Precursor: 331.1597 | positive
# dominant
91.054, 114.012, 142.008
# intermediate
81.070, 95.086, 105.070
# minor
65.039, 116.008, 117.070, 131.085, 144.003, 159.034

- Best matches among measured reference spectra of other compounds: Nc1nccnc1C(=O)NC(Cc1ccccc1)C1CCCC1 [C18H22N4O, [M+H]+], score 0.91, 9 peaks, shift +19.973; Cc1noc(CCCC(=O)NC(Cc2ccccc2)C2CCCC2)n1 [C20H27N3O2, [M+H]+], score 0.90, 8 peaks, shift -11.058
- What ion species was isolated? [M+H]+
- Which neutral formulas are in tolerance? C12H25F2N2O4P (+1.3 ppm), C17H22N4OS (+3.0 ppm), C13H22N4O6 (-4.6 ppm), C14H26N4OS2 (-7.2 ppm); 45 CHNOPSFCl formulas within 10 ppm
- Which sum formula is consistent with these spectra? C17H22N4OS
- Note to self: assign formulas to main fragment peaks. 159.034 C4H7N4OS+; 142.008 C4H4N3OS+; 117.070 C9H9+; 114.012 C3H4N3S+; 105.070 C8H9+; 95.086 C7H11+; 91.054 C7H7+; 81.070 C6H9+
- Characteristic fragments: 91.054 = benzyl/tropylium
- Propose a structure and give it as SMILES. O=C(CSc1nnc[nH]1)NC1CCCCC1Cc1ccccc1
- Which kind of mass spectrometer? Bruker timsTOF Pro 2
- Collision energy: 40 eV
- CCS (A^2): 179.0
